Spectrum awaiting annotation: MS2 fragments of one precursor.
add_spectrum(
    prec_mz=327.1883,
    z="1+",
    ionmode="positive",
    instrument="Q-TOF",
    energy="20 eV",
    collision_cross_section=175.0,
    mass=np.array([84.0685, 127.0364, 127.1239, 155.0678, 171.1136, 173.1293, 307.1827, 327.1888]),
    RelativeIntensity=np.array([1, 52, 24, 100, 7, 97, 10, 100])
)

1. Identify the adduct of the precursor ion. [M+H]+
2. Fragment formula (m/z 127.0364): C7H5F2+
3. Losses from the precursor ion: FH (hydrogen fluoride) to 307.1827
4. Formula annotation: C17H24F2N2O2
5. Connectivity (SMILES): CCC(C(=O)O)N1CCN(C(CC)c2ccc(F)cc2F)CC1
